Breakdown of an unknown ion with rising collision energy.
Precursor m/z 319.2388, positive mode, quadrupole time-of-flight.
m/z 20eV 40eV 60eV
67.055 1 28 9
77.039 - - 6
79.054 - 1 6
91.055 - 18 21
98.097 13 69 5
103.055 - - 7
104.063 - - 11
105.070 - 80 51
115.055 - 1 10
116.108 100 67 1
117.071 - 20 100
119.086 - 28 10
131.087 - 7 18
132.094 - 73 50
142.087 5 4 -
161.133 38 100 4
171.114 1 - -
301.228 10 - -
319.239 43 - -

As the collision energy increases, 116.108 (C6H14NO+) gives way to 117.071 (C9H9+) as the dominant ion.
Question: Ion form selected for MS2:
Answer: [M+H]+
Question: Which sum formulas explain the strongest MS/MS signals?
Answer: 161.133 C12H17+; 132.094 C10H12+; 131.087 C10H11+; 119.086 C9H11+; 117.071 C9H9+; 116.108 C6H14NO+; 115.055 C9H7+; 98.097 C6H12N+
Question: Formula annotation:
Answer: C19H30N2O2
Question: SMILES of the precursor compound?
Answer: CCC(C)(C)c1ccc(CNC(=O)N(C)CC2CC(O)C2)cc1
